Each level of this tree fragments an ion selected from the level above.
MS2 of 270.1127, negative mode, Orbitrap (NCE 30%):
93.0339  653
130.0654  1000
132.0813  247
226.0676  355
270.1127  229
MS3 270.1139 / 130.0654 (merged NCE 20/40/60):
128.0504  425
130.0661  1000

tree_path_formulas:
C16H16NO3-, minus C7H8O3 gives C9H8N-
{"adduct": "[M-H]-", "formula": "C16H17NO3", "smiles": "Cc1ccoc1CN1CCc2c(cccc2C(=O)O)C1"}
